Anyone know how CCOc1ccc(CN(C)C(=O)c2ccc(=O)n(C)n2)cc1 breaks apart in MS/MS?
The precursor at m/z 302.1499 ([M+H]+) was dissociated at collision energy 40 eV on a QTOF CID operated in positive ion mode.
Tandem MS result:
strong (>30%): 107.050
medium (5-30%): 111.056 135.081 137.036
weak (<5%): 77.039 136.076 166.062
